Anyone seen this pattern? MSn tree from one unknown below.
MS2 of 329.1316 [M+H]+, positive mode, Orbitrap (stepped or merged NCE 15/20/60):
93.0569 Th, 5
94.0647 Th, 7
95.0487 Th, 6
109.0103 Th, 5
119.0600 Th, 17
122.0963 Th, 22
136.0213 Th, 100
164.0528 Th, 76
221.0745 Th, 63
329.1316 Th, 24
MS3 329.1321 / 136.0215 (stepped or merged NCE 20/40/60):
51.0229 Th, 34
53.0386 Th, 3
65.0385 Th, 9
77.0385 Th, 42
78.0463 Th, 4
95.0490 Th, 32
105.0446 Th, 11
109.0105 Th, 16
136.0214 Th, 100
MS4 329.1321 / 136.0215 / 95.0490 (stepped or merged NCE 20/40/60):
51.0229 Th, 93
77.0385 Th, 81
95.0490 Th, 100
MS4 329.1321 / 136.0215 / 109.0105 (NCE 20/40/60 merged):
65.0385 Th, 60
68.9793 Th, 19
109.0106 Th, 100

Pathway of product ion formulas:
C18H21N2O2S+, minus C11H15NO2 gives C7H6NS+, minus CHN gives C6H5S+
formula: C18H20N2O2S
smiles: CCN(C(=S)NC(=O)COc1ccc(C)cc1)c1ccccc1
